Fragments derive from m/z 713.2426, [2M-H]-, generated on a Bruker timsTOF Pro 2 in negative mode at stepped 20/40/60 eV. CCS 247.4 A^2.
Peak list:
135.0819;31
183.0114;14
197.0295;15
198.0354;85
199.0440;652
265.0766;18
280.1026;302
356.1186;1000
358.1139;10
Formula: C16H23NO6S
Smiles: COCC1(C(=O)O)CCCN1S(=O)(=O)c1ccc(OC)c(C)c1C
